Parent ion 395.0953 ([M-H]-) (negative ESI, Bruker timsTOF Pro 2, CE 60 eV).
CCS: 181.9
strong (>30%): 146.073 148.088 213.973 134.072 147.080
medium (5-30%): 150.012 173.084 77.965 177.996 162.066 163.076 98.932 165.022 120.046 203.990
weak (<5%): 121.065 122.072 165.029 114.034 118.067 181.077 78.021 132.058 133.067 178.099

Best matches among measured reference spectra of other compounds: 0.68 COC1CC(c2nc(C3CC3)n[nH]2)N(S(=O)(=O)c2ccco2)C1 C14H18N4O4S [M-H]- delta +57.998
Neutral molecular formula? C17H21ClN4O3S
rdbe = 9
Give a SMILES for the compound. COC1CC(c2nc(C3CC3)n[nH]2)N(S(=O)(=O)c2c(C)cccc2Cl)C1
Molecule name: 5-[(2S,4R)-1-(2-chloro-6-methylbenzenesulfonyl)-4-methoxypyrrolidin-2-yl]-3-cyclopropyl-1H-1,2,4-triazole
